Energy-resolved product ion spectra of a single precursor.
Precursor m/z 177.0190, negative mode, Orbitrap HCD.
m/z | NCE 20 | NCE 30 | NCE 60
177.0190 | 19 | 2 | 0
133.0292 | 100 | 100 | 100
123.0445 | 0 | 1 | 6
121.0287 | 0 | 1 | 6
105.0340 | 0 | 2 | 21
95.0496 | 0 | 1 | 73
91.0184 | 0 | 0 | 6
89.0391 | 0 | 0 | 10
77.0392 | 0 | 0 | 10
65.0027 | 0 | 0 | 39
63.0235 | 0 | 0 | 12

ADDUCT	[M-H]-
FRAGMENTS	133.0292 C8H5O2-, 105.0340 C7H5O-, 89.0391 C7H5-
FORMULA	C9H6O4
SMILES	Oc1cccc2occ(C(=O)O)c12
